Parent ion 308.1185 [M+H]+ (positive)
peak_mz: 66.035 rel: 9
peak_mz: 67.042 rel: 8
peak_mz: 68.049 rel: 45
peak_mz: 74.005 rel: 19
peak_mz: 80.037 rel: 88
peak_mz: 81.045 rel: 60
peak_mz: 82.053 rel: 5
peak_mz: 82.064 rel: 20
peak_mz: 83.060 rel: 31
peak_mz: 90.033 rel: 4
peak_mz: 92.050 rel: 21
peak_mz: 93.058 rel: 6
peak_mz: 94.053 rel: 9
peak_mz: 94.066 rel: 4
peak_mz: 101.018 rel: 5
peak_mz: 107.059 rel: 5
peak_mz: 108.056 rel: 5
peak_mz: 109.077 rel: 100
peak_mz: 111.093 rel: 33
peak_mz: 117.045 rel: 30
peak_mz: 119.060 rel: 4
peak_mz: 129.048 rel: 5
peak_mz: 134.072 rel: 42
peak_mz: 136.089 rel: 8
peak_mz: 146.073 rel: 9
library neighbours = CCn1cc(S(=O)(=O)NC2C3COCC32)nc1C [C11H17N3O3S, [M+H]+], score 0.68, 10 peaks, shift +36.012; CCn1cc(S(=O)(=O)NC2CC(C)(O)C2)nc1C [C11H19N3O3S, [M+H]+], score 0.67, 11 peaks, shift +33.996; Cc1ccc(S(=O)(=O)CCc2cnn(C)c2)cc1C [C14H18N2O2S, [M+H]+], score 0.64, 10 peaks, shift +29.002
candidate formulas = C9H20ClF2N3O4 (+0.6 ppm), C13H14F5N3 (+1.4 ppm), C13H17N5O2S (+3.0 ppm), C7H20Cl2FN7O (+7.1 ppm); 40 CHNOPSFCl formulas within 10 ppm
formula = C13H17N5O2S
precursor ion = C13H18N5O2S+
fragments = 134.072 C7H8N3+; 111.093 C6H11N2+; 109.077 C6H9N2+; 81.045 C4H5N2+; 80.037 C4H4N2+
smiles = CCn1cc(S(=O)(=O)Nc2nccc(C3CC3)n2)nc1C
instrument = Bruker timsTOF Pro 2
collision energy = 60 eV
ccs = 171.6
